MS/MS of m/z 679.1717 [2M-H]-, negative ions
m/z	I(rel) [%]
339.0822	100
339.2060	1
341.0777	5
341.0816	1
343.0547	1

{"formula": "C18H16N2O3S", "rdbe": "12", "instrument": "Bruker timsTOF Pro 2", "collision_energy": "20 eV"}
